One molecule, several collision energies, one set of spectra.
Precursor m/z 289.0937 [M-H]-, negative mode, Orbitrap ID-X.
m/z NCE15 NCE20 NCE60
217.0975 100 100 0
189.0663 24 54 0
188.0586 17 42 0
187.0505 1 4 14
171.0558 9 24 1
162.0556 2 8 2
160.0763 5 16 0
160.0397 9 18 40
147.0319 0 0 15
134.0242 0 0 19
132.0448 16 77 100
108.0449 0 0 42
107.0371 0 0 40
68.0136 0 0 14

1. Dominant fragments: 134.0242 C7H4NO2-; 132.0448 C8H6NO-; 108.0449 C6H6NO-
2. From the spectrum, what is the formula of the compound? C13H14N4O4
3. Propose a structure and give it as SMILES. CCOc1ccccc1NC(=O)c1cn(CC(=O)O)nn1
